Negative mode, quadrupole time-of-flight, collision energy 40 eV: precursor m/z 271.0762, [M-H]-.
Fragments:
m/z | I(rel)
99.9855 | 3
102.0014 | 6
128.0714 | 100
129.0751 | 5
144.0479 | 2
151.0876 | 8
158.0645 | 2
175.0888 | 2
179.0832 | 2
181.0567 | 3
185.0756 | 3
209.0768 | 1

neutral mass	272.0831
precursor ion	C11H15N2O4S-
fragments	185.0756 C8H13N2OS-, 151.0876 C8H11N2O-, 128.0714 C6H10NO2-, 102.0014 C3H4NOS-, 99.9855 C3H2NOS-
formula	C11H16N2O4S
rdbe	5
groups	carboxylic acid; amide; lactam; thioether; pyrrolidine
smiles	N1(C(=O)CN2CSCC2=O)CCCC1(C)C(=O)O
